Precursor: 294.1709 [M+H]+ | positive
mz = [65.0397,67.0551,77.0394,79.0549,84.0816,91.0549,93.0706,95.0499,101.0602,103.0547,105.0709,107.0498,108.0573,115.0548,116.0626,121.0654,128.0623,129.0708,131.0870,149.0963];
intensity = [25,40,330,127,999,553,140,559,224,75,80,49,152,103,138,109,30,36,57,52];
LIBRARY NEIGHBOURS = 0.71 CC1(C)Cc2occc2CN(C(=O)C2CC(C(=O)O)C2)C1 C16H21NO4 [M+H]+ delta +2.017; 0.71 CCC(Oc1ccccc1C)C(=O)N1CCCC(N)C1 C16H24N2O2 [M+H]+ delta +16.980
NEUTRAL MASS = 293.1627
CANDIDATE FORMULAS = C9H23N7O2S (+0.8 ppm), C9H20F5N5 (-0.9 ppm), C16H23NO4 (+3.1 ppm), C14H25F2NOS (+3.9 ppm), C13H27NO4S (-8.4 ppm); 15 CHNOPSFCl formulas within 10 ppm
FORMULA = C16H23NO4
SMILES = COC(=O)CCCC(=O)N1CCCCC1c1ccc(C)o1
INSTRUMENT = Bruker timsTOF Pro 2
COLLISION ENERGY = 60 eV
CCS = 167.9
